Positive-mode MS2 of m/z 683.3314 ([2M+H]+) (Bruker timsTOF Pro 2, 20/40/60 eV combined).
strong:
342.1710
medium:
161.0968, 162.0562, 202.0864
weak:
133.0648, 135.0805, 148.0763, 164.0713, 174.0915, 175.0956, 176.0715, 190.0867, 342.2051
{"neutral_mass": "341.1627", "precursor_ion": "C40H47N2O8+", "fragments": "342.1710 C20H24NO4+, 202.0864 C12H12NO2+, 176.0715 C10H10NO2+, 164.0713 C9H10NO2+, 162.0562 C9H8NO2+, 161.0968 C11H13O+, 135.0805 C9H11O+", "formula": "C20H23NO4", "rdbe": "10", "groups": "lactam; alcohol; benzene ring", "smiles": "CCc1ccc(OCC(O)COc2ccc3c(c2)CCC(=O)N3)cc1"}
